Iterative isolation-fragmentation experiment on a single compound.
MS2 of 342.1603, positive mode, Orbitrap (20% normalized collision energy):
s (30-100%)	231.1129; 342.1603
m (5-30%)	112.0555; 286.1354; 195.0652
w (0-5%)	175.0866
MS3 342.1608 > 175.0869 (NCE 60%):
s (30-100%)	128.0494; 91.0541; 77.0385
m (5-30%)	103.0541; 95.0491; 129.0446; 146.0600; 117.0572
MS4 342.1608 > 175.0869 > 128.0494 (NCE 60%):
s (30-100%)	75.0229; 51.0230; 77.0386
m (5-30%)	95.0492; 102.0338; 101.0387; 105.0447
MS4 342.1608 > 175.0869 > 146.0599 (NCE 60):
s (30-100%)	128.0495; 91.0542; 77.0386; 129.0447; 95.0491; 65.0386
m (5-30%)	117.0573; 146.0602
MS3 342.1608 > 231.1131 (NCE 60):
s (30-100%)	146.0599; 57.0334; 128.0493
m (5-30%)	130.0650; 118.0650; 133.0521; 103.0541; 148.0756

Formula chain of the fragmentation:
C19H21FN3O2+ -(C9H10FNO)-> C10H11N2O+ -(CH5NO)-> C9H6N+
C19H21FN3O2+ -(C9H10FNO)-> C10H11N2O+ -(CH3N)-> C9H8NO+
C19H21FN3O2+ -(C6H6FN)-> C13H15N2O2+
{"adduct": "[M+H]+", "formula": "C19H20FN3O2", "smiles": "CCC(=O)N1CCc2ccc(NC(=O)Nc3ccccc3F)cc2C1"}
